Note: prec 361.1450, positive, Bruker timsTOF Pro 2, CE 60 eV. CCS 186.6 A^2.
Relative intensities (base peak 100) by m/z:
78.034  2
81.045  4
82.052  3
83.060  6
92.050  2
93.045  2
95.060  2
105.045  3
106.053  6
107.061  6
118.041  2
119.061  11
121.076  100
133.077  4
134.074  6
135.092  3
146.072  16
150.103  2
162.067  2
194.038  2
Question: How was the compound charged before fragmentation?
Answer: [M+H]+
Question: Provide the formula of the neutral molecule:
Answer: C16H20N6O2S
Question: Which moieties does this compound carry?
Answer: sulfonamide; pyridine; imidazole; pyrazole
Question: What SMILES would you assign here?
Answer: Cc1nn(C)c2ncc(S(=O)(=O)NCC3CCn4ccnc4C3)cc12
